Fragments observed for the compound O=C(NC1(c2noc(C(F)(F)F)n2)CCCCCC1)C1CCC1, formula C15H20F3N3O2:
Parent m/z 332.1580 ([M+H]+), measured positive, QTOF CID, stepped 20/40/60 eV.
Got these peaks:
mz,intensity,formula
72.0447,21,C3H6NO+
77.0387,9,
83.0493,21,C5H7O+
93.0704,13,C7H9+
95.0862,13,C7H11+
100.0763,80,C5H10NO+
112.1128,100,C7H14N+
120.0816,9,
250.1165,92,C10H15F3N3O+
332.1583,36,C15H21F3N3O2+
Collision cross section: 171.7
